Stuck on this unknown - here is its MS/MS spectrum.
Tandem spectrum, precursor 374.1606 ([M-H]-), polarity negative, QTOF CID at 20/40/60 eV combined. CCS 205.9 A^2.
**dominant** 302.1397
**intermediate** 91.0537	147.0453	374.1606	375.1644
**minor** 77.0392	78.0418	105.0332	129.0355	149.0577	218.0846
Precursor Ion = C20H24NO6-
Formula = C20H25NO6
Groups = carboxylic acid, amide, benzene ring
Smiles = C1CC(N(CCC(=O)O)C(=O)C2CC2c2ccc3c(c2)OCCO3)CCO1
